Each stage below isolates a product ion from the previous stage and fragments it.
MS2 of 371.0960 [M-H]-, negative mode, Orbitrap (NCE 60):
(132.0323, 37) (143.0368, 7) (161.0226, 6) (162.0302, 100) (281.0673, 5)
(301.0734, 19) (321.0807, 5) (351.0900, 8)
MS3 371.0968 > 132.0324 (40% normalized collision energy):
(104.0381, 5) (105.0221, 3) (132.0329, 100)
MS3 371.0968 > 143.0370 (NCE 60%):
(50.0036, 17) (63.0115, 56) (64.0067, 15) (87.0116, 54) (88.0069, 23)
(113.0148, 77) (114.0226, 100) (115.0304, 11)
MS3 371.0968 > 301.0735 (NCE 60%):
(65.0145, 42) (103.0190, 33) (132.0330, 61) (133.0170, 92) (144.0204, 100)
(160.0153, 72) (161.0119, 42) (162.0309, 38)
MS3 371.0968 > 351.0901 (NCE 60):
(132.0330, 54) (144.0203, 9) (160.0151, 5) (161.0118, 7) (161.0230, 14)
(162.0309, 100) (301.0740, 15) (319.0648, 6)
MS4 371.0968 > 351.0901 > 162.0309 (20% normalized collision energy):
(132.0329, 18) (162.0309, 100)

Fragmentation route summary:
C15H14F3N4O4- -(C8H10F3N2O3)-> C7H4N2O-
C15H14F3N4O4- -(CH4F2O)-> C14H10FN4O3-
C15H14F3N4O4- -(FH)-> C15H13F2N4O4- -(C8H9F2NO2)-> C7H4N3O2-
{"formula": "C15H15F3N4O4", "smiles": "O=C(c1n[nH]c2ccc([N+](=O)[O-])cc12)N1CCC(C(F)(F)F)C(CO)C1", "name": "[1-(5-nitro-1H-indazole-3-carbonyl)-4-(trifluoromethyl)piperidin-3-yl]methanol"}
